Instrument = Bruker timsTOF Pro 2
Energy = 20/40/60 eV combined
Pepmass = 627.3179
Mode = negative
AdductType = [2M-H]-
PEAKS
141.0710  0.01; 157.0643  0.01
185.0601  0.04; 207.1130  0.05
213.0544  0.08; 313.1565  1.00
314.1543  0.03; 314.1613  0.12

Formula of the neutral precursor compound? C18H22N2O3. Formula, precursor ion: C36H43N4O6-. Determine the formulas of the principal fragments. 313.1565 C18H21N2O3-, 213.0544 C13H9O3-, 207.1130 C11H15N2O2-. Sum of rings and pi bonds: 9. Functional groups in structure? amide, primary amine, benzene ring, piperidine, furan. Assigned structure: Cc1oc(C(=O)N2CCCC(N)C2)cc1COc1ccccc1.
